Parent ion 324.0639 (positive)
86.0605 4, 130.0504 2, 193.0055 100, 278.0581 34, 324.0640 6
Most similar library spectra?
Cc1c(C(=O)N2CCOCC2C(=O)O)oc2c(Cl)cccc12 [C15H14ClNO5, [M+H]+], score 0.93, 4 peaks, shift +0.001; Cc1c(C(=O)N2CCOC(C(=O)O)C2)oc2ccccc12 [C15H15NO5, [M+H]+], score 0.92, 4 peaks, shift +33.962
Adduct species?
[M+H]+
Formula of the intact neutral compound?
C15H14ClNO5
What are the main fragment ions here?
278.0581 C14H13ClNO3+, 193.0055 C10H6ClO2+, 86.0605 C4H8NO+
Can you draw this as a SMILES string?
Cc1c(C(=O)N2CCOCC2C(=O)O)oc2ccc(Cl)cc12
MS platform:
Bruker timsTOF Pro 2
CE:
20 eV
Collision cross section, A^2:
170.5
